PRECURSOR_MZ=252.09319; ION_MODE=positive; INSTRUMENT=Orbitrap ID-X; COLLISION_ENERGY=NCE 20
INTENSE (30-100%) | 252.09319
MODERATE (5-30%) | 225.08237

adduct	[M+H-H2O]+
neutral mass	269.0964
formula	C15H12FN3O
fragments	225.08237 C14H10FN2+
rdbe	11
groups	lactam; primary amine; benzene ring; aryl fluoride
smiles	NC1N=C(c2ccccc2)c2cccc(F)c2NC1=O
